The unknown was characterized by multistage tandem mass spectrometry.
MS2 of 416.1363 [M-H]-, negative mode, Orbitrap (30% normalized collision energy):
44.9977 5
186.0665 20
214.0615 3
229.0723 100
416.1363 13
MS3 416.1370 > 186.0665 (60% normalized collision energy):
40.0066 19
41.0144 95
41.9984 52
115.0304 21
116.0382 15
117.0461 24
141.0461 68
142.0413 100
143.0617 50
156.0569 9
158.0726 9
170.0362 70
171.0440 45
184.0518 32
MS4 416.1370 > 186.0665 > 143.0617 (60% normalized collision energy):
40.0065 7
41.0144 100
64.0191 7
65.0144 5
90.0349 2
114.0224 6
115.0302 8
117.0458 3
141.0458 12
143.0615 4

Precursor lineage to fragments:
C22H18N5O4- -(C12H10N2O3)-> C10H8N3O- -(CHNO)-> C9H7N2-
What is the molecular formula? C22H19N5O4. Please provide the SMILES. CC1(c2cccc(-c3noc(CN4CCc5ccccc5C4=O)n3)c2)NC(=O)NC1=O.
